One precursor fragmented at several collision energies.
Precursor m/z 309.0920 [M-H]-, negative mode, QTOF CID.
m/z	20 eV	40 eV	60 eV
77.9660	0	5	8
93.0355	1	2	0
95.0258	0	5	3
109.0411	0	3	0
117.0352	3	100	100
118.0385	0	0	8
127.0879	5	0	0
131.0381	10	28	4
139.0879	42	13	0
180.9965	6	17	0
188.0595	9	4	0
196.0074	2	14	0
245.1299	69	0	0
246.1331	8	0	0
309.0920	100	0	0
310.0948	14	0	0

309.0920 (C14H17N2O4S-) dominates at low energy and 117.0352 (C8H5O-) at high energy.
1. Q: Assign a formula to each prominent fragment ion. 196.0074 C8H6NO3S-, 180.9965 C8H5O3S-, 117.0352 C8H5O-
2. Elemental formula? C14H18N2O4S
3. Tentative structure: CCC(C)C(NS(=O)(=O)c1cc2ccccc2o1)C(N)=O
